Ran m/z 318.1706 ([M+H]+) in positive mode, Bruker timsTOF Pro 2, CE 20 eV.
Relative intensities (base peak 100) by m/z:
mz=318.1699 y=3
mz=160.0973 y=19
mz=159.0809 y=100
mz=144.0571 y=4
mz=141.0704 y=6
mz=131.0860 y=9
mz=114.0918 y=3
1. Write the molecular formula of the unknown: C18H23NO4
2. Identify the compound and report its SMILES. O=C(O)CN(C(=O)C1CC1c1ccccc1C)C1CCOCC1
